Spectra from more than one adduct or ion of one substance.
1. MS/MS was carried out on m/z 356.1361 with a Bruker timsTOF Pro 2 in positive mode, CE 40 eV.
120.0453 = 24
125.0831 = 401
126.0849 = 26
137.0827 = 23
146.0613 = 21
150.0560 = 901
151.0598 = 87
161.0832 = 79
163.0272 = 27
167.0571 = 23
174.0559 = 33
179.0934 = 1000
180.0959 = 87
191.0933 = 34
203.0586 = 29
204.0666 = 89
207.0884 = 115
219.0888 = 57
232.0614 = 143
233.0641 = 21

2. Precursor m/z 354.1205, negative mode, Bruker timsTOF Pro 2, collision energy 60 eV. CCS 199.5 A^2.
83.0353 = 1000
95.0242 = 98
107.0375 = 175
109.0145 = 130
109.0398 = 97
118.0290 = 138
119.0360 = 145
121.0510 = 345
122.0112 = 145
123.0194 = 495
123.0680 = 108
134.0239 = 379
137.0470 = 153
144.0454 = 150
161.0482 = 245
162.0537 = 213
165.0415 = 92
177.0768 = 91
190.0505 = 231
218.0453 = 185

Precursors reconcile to 355.1288 from 356.1361 as [M+H]+, 355.1278 from 354.1205 as [M-H]-.
Composition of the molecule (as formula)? C17H17N5O4. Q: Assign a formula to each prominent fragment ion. from the [M-H]- precursor, 190.0505 C10H8NO3-, 161.0482 C7H5N4O-, 134.0239 C7H4NO2-, 123.0194 C5H3N2O2-, 83.0353 C2H3N4-. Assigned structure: O=C(Nc1nncn1C1CC1)C1CC(=O)N(c2ccc3c(c2)OCO3)C1.
